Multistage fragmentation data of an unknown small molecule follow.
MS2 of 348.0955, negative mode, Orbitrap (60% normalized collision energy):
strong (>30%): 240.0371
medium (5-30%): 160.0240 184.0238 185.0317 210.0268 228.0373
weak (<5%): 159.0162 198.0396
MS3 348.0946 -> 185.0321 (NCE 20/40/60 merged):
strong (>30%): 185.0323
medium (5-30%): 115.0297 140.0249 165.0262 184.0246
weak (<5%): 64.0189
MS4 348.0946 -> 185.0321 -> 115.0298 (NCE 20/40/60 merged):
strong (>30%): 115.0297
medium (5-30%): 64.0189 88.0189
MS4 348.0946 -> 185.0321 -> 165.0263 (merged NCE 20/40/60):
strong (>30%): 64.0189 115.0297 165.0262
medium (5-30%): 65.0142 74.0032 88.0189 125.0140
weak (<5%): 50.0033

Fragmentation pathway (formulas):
C17H13F3N3O2- -(C9H9NO2)-> C8H4F3N2- -(CHF3)-> C7H3N2-
C17H13F3N3O2- -(C9H9NO2)-> C8H4F3N2- -(FH)-> C8H3F2N2-
1. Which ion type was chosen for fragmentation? [M-H]-
2. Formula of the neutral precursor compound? C17H14F3N3O2
3. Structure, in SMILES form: O=C(NCCc1ccc(O)cc1)c1ccc2nc(C(F)(F)F)[nH]c2c1
